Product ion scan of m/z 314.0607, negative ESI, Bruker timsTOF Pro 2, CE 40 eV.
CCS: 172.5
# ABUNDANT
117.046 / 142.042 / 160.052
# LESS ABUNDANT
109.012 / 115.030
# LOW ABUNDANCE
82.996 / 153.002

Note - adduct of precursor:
[M-H]-
Molecular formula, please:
C15H13N3O3S
Canonical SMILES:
O=C(O)CC(NC(=O)c1cccc2cn[nH]c12)c1cccs1
